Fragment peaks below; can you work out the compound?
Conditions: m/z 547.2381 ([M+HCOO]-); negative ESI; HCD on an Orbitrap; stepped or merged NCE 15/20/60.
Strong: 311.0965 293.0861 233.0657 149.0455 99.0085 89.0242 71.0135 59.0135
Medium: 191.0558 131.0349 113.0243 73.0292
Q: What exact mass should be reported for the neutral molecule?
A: 502.2414
Q: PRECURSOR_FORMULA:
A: C25H39O13-
Q: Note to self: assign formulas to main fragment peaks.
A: 311.0965 C11H19O10-; 293.0861 C11H17O9-; 149.0455 C5H9O5-
Q: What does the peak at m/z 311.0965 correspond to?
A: C11H19O10-
Q: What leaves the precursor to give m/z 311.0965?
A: C14H20O3
Q: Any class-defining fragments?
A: 113.0243 = hexuronic-acid or hexose ring fragment, 59.0135 = acetate or sugar cross-ring ion
Q: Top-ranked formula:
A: C24H38O11
Q: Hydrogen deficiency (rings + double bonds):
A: 6
Q: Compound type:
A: Fatty Acyls / Fatty acyl glycosides
Q: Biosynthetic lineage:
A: Terpenoids / Apocarotenoids
Q: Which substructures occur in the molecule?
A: ketone, alcohol, glycoside
Q: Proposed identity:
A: Salvionoside B
Q: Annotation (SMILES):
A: CC1=CC(=O)CC(C)(C)C1C=CC(C)OC1OC(CO)C(O)C(O)C1OC1OCC(O)(CO)C1O
Q: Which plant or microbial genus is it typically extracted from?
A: Trifolium
